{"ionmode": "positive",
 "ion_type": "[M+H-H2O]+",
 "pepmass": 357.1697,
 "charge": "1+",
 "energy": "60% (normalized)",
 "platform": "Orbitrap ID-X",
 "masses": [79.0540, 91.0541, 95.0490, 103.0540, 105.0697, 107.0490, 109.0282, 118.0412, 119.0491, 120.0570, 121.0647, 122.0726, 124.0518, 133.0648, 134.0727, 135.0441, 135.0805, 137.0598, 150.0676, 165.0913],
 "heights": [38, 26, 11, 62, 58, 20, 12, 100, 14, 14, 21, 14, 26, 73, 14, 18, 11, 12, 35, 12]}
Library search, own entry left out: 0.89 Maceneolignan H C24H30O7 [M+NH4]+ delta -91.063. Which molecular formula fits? C21H26O6. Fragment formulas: 133.0648 C9H9O+, 118.0412 C8H6O+, 103.0540 C8H7+. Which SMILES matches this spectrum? C=CCc1cc(OC)c(OC(C)C(O)c2ccc(O)c(OC)c2)c(OC)c1. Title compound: Myrislignan.
